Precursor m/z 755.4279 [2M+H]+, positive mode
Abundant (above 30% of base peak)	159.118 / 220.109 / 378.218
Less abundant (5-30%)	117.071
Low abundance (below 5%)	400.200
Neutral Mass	377.2103
Formula	C23H27N3O2
Precursor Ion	C46H55N6O4+
Smiles	CC1(C)CCc2ccccc2C1NC(=O)c1cccc(C(=O)N2CCCC2)n1
Instrument	Bruker timsTOF Pro 2
Collision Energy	stepped 20/40/60 eV
Ccs	266.9
